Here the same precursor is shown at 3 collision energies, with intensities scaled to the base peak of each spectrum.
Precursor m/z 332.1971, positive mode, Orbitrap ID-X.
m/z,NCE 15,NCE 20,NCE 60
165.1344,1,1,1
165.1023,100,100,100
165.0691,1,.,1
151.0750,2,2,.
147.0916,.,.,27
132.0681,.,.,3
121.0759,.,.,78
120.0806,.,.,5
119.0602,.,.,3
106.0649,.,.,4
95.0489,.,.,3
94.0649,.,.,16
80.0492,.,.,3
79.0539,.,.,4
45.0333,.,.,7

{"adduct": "[M+H]+", "formula": "C18H25N3O3", "smiles": "COc1ccc(OC)c(CNC2CCCc3c2cnn3CCO)c1"}
